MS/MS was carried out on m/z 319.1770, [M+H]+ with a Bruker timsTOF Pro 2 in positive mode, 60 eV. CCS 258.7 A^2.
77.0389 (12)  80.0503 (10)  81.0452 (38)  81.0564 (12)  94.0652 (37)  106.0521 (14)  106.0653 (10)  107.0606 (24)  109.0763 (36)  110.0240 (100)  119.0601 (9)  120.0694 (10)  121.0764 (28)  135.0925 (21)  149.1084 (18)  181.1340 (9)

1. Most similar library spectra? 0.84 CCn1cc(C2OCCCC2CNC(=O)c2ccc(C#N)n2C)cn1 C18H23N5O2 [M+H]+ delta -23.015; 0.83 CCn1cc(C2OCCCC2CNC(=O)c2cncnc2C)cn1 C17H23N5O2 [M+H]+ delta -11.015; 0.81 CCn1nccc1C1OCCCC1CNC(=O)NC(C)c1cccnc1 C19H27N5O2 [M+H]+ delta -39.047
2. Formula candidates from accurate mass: C16H22N4O3 (+1.7 ppm), C13H26ClF3N2O (+3.6 ppm), C14H19FN8 (-6.1 ppm), C9H19FN10O2 (+6.5 ppm); 23 CHNOPSFCl formulas within 10 ppm
3. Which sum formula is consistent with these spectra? C16H22N4O3
4. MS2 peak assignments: 149.1084 C9H13N2+, 135.0925 C8H11N2+, 121.0764 C7H9N2+, 110.0240 C5H4NO2+, 109.0763 C6H9N2+, 107.0606 C6H7N2+, 94.0652 C6H8N+, 81.0452 C4H5N2+
5. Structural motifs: amide, pyrazole
6. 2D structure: CCn1cc(C2OCCCC2CNC(=O)c2ncoc2C)cn1
